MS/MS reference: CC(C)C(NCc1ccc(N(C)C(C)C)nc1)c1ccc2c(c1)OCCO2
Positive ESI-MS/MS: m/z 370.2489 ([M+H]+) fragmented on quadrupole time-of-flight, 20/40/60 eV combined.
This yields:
82.0658,"5"
92.0501,"4"
121.0769,"7"
123.0923,"42"
149.0605,"5"
165.1394,"29"
206.1185,"34"
370.2499,"100"
Collision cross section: 187.3
